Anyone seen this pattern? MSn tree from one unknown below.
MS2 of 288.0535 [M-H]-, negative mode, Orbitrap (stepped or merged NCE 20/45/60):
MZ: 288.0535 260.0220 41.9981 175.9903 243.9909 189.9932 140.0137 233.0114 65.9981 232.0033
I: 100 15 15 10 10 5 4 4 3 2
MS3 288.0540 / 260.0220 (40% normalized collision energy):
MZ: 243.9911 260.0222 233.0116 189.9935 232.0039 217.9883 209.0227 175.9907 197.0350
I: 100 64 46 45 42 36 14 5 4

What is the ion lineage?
C14H11ClN3O2-, minus C2H4 gives C12H7ClN3O2-
Formula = C14H12ClN3O2
Smiles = O=c1nc(C2CCCN2)[nH]c2c1oc1ccc(Cl)cc12
